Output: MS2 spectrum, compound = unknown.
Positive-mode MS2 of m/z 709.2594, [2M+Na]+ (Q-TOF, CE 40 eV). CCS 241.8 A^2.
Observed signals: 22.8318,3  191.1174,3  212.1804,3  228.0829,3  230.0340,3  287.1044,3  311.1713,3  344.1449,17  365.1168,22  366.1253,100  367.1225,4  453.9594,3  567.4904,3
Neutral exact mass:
343.1354
Parent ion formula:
C36H42N6NaO4S2+
What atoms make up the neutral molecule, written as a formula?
C18H21N3O2S
Contained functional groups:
amide, thioether, benzene ring, pyrrolidine
Any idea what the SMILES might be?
c1ccc2c(c1)SC(C(=O)N1CCCC1c1noc(C(C)C)n1)C2
